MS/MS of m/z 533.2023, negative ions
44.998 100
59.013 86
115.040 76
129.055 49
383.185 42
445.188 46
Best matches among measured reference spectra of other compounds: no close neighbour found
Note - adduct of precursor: [M+HCOO]-
Provide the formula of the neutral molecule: C26H32O9
Assign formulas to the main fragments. 115.040 C5H7O3-, 59.013 C2H3O2-, 44.998 CHO2-
How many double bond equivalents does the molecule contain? 11
Anyone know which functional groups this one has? lactone, ketone, alcohol, furan, epoxide
Tentative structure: CC1(C)OC(=O)CC(O)C2(C)C1CC(=O)C1(C)C2C(O)CC2(C)C(c3ccoc3)OC(=O)C3OC321
Instrument: Orbitrap ID-X
Which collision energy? NCE 30
